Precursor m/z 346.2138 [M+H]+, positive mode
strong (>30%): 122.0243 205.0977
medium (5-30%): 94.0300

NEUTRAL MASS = 345.2052
FORMULA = C19H27N3O3
FRAGMENTS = 205.0977 C11H13N2O2+; 122.0243 C6H4NO2+; 94.0300 C5H4NO+
RDBE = 8
SMILES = CNC(=O)C1CCCCN1C(=O)c1ccnc(OC2CCCCC2)c1
INSTRUMENT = Bruker timsTOF Pro 2
COLLISION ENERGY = 40 eV
